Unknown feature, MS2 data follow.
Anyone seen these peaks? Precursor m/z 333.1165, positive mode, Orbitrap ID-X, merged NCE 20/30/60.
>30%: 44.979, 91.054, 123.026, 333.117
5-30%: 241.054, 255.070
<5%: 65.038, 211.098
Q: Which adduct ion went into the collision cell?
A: [M+H]+
Q: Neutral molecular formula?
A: C19H16N4S
Q: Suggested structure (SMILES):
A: c1(=S)c2c(-c3ccccc3)nn(C)c2cnn1Cc1ccccc1
